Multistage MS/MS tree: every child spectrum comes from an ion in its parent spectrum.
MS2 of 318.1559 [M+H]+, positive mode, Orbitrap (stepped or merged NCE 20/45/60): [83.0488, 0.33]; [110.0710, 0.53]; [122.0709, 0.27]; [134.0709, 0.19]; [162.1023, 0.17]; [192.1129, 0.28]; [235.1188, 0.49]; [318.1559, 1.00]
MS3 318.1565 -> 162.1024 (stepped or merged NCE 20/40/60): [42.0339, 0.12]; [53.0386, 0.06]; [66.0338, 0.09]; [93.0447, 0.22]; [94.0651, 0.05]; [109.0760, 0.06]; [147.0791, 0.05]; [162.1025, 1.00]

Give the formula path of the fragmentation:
C15H20N5O3+ -(C6H8N2O3)-> C9H12N3+
1. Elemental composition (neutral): C15H19N5O3
2. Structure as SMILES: Cc1nccc(NC2COCCC2NC(=O)c2cc(C)on2)n1
